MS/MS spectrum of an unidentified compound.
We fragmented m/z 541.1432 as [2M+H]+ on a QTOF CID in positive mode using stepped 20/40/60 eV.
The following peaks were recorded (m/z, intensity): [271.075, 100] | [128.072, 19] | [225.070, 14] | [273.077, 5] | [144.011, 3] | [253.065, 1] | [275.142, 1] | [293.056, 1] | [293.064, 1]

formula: C11H14N2O4S
groups: carboxylic acid, sulfonamide, pyridine, piperidine
smiles: O=C(O)C1CCCN(S(=O)(=O)c2cccnc2)C1
